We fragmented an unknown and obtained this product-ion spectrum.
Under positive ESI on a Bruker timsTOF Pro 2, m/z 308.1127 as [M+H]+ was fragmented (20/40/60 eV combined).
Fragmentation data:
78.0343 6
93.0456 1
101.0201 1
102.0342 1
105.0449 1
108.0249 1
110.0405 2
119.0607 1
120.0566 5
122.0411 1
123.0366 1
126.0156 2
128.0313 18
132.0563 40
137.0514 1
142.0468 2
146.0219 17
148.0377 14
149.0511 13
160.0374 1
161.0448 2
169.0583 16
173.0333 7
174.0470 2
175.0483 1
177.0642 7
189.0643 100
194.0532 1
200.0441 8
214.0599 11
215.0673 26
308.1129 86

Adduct [M+H]+ -> M = 308.1127 - 1.0073 = 307.1054 Da
Against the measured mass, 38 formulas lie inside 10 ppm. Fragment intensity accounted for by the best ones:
C11H13F4N5O -0.6 ppm, 98%
C14H12F3N5 +3.1 ppm, 99%
C11H16F3N5S -7.9 ppm, 98%
We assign C14H12F3N5, which fits the MS/MS peaks best (+3.1 ppm; RDBE = 10).
Identify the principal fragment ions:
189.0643 C8H8F3N2+, loss of C6H5N3
177.0642 C7H8F3N2+, loss of C7H5N3
173.0333 C7H4F3N2+, loss of C7H9N3
169.0583 C8H7F2N2+, loss of C6H6FN3
149.0511 C8H6FN2+, loss of C6H7F2N3
148.0377 C6H5F3N+, loss of C8H8N4
146.0219 C6H3F3N+, loss of C8H10N4
132.0563 C7H6N3+, loss of C7H7F3N2
128.0313 C6H4F2N+, loss of C8H9FN4
So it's CN(Cc1nnc2ccccn12)c1ncccc1C(F)(F)F, which fits C14H12F3N5.
